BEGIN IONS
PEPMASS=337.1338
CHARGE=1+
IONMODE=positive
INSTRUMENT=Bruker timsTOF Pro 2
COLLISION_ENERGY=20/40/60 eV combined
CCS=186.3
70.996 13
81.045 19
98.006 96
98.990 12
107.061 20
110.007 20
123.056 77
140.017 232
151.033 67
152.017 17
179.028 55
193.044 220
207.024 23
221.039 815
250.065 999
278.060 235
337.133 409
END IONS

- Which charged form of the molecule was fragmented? [M+H]+
- Possible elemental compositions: C15H20N4O3S (+2.7 ppm), C18H16F4N2 (+4.6 ppm), C17H18F2N2O3 (-6.0 ppm); 65 CHNOPSFCl formulas within 10 ppm
- Identify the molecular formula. C15H20N4O3S
- What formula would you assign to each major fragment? 278.060 C12H12N3O3S+, 250.065 C11H12N3O2S+, 221.039 C10H9N2O2S+, 193.044 C9H9N2OS+, 140.017 C6H6NOS+
- What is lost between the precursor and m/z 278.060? C3H9N
- Substructure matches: amide, thiazole
- Structure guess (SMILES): c1(C)nc(-c2c(C)noc2C)sc1C(=O)NCC(=O)N(C)CC
